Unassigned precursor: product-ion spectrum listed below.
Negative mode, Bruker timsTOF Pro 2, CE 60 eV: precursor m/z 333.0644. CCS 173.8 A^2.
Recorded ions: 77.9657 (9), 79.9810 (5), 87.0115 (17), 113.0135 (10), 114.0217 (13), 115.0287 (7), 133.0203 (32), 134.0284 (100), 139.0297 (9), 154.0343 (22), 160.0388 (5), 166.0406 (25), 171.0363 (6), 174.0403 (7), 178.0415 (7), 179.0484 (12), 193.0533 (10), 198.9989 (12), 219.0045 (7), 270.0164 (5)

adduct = [M-H]-
formula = C12H13F3N4O2S
smiles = Cn1cc(CNc2ccc(S(N)(=O)=O)cc2C(F)(F)F)cn1
